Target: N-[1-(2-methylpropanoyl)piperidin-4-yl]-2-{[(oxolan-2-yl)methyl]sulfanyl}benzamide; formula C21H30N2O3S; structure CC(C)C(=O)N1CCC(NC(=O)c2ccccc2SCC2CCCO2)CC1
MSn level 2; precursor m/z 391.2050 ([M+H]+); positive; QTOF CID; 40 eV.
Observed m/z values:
m/z: 84.0809,87.0442,109.0112,135.0274,137.0061,147.0271,152.0164,154.1236,175.0588,203.0525,305.1320
I(rel): 0.40,0.30,0.05,0.07,1.00,0.02,0.03,0.25,0.02,0.04,0.10
